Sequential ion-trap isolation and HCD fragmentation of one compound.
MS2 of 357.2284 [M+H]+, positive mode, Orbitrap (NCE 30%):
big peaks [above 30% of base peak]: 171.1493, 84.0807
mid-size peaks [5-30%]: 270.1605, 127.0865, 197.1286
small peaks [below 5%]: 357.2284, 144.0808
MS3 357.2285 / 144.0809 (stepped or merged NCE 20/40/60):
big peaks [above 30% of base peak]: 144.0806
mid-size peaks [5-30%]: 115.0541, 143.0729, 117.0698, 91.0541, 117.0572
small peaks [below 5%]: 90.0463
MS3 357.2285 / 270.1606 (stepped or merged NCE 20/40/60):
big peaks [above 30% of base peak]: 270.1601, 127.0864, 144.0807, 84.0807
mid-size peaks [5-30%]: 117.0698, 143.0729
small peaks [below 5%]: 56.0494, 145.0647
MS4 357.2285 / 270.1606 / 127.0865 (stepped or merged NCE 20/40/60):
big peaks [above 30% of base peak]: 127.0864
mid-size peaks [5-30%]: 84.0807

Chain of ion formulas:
C20H29N4O2+, minus C10H19N3O2 gives C10H10N+
C20H29N4O2+, minus C4H9NO gives C16H20N3O+, minus C10H9N gives C6H11N2O+
{"formula": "C20H28N4O2", "smiles": "O=C(NCCc1c[nH]c2ccccc12)N1CCCC1CN1CCOCC1"}
